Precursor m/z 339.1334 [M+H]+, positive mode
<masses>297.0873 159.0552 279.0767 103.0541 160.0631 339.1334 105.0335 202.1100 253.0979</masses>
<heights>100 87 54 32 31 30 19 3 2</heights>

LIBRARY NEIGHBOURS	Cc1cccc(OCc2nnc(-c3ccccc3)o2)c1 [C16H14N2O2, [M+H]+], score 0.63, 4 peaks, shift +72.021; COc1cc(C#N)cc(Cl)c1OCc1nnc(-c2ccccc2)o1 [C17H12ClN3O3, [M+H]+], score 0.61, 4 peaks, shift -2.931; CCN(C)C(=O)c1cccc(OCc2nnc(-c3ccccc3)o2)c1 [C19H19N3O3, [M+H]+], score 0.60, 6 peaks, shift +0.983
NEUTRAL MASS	338.1267
FORMULA	C19H18N2O4
NEUTRAL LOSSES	C3H6 (propene) to 297.0873
RDBE	12
SMILES	CCCOC(=O)c1ccc(OCc2nnc(-c3ccccc3)o2)cc1
INSTRUMENT	Orbitrap ID-X
COLLISION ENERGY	NCE 20
